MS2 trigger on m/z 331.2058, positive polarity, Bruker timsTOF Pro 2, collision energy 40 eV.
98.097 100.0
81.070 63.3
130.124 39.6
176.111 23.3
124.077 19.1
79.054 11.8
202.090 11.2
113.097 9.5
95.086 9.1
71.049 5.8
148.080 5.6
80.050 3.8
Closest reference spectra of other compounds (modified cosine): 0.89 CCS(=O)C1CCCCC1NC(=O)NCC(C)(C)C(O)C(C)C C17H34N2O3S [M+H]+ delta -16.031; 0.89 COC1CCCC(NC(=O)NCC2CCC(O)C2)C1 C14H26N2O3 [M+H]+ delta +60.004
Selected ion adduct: [M+H]+
Molecule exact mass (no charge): 330.1977
MolecularFormula: C16H30N2O3S
Predicted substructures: urea
Propose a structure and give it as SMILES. CCS(=O)C1CCCCC1NC(=O)NCCC1CCCCO1
